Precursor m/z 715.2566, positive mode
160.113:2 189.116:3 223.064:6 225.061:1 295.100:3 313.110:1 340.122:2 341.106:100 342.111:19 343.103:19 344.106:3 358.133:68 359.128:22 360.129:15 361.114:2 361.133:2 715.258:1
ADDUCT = [2M+H]+
FORMULA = C19H20ClN3O2
FRAGMENTS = 358.133 C19H21ClN3O2+; 295.100 C18H16ClN2+; 223.064 C11H12ClN2O+
SMILES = C1(Nc2ccc(Cl)c(C(N)=O)c2)CCCN(c2ccccc2C)C1=O
INSTRUMENT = Bruker timsTOF Pro 2
COLLISION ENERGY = 20/40/60 eV combined
CCS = 250.6
